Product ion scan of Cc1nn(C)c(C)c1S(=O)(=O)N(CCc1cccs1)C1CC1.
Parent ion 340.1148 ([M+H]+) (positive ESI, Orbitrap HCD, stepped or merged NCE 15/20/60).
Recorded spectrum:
MAJOR (> 30 %): 242.096 [C10H16N3O2S+]; 173.038 [C6H9N2O2S+]; 56.049 [C3H6N+] | MODERATE (5–30 %): 340.115 [C15H22N3O2S2+]; 125.071; 111.091 [C6H11N2+]; 111.026 [C6H7S+]; 110.084 [C6H10N2+]; 109.076 [C6H9N2+] | MINOR (≤ 5 %): 271.057; 175.054 [C6H11N2O2S+]; 166.068 [C9H12NS+]; 97.010 [C5H5S+]; 70.065 [C4H8N+]
